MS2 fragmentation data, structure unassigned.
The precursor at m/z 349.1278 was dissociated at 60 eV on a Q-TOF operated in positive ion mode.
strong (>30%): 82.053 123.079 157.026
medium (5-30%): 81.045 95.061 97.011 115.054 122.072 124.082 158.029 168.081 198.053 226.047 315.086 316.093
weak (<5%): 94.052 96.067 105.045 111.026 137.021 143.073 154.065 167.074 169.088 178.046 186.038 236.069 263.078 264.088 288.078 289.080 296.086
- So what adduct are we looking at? [M+H]+
- Top-ranked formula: C17H15F3N4O
- Inferred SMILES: Cc1nccc(CNC(=O)c2cc3cc(C(F)(F)F)ccc3n2C)n1
